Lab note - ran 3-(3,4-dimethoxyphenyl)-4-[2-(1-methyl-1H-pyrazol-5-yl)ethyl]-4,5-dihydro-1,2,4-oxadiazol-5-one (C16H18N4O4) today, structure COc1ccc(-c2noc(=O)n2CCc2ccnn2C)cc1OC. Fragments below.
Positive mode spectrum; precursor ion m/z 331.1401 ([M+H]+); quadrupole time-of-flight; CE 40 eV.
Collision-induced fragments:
81.0458 0.03 = C4H5N2+, 82.0661 0.05, 83.0623 0.03 = C4H7N2+, 109.0768 1.00 = C6H9N2+, 134.0722 0.06, 191.0825 0.05 = C10H11N2O2+, 243.1245 0.02 = C13H15N4O+, 271.1199 0.19 = C14H15N4O2+
